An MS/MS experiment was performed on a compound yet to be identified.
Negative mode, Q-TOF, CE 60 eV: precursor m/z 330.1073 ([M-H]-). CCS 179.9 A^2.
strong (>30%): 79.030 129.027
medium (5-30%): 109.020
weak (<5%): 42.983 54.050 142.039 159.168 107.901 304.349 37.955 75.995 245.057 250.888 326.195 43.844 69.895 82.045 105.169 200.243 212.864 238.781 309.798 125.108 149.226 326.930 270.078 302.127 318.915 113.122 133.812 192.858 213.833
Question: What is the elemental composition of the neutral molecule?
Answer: C14H16F3N3O3
Question: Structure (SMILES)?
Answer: Cc1c(C(F)(F)F)n[nH]c1C(=O)NC1CC2CC(C(=O)O)CC21
